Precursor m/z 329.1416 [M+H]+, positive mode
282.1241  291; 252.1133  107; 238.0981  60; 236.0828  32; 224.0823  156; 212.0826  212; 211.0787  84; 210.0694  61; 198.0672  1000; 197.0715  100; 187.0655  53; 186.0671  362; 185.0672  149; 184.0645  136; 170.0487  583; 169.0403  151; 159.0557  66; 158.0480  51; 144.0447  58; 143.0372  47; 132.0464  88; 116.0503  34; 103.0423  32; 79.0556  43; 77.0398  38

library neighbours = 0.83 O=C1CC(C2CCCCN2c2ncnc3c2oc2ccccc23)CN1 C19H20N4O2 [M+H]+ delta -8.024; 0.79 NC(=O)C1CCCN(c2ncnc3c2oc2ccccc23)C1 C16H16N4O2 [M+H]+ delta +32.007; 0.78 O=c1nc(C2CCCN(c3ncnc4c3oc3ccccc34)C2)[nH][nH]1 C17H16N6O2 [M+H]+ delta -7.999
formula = C17H17FN4O2
rdbe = 11
groups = amide; benzene ring; piperidine; furan; pyrimidine
smiles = NC(=O)C(F)C1CCN(c2ncnc3c2oc2ccccc23)CC1
instrument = Bruker timsTOF Pro 2
collision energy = 60 eV
ccs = 177.4
